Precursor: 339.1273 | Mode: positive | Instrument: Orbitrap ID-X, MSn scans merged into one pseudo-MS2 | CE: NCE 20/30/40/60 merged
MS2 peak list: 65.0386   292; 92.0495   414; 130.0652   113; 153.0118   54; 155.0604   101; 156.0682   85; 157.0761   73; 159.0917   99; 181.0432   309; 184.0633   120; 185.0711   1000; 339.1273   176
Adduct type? [M+H]+
Mass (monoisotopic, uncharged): 338.1201
What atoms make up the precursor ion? C18H19N4OS+
Annotate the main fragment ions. 185.0711 C11H9N2O+, 181.0432 C8H9N2OS+, 92.0495 C6H6N+
Q: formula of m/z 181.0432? C8H9N2OS+
What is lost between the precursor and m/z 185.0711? C7H10N2S
MolecularFormula: C18H18N4OS
Number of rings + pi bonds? 12
functional_groups: amide; pyridine; thiazole
Which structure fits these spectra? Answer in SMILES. O=C(Nc1nc2c(s1)CCCC2)c1cccn1Cc1ccncc1
